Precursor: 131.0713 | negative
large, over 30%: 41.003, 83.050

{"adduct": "[M-H]-", "neutral_mass": "132.0786", "formula": "C6H12O3", "fragments": "83.050 C5H7O-; 41.003 C2HO-", "instrument": "Orbitrap ID-X", "collision_energy": "NCE 60%"}
